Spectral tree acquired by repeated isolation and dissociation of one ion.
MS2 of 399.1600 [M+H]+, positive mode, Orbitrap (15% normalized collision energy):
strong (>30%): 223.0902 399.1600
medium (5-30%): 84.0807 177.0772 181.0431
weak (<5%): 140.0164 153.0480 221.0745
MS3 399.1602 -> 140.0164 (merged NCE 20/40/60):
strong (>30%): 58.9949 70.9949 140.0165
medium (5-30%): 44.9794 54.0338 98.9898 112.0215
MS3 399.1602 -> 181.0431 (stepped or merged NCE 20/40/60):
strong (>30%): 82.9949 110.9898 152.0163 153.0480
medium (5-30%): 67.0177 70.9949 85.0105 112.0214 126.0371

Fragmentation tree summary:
C19H23N6O2S+ -(C13H17N5O)-> C6H6NOS+
C19H23N6O2S+ -(C11H14N4O)-> C8H9N2OS+
Deduce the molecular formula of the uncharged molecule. C19H22N6O2S. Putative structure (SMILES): Cc1ncc(CC(=O)N2CCC(Oc3ncc(-c4cnn(C)c4)cn3)CC2)s1. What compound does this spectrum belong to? 2-(2-methyl-1,3-thiazol-5-yl)-1-(4-{[5-(1-methyl-1H-pyrazol-4-yl)pyrimidin-2-yl]oxy}piperidin-1-yl)ethan-1-one.
